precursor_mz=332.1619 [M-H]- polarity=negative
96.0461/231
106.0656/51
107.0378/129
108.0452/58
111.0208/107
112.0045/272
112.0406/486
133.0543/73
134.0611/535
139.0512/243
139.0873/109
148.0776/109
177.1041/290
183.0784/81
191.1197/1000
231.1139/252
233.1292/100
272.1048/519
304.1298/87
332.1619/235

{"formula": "C17H23N3O4", "smiles": "N1(C(=O)C2CCC(C(=O)O)N2)CCN(c2ccccc2OC)CC1", "instrument": "Bruker timsTOF Pro 2", "collision_energy": "40 eV", "ccs": "184.7"}
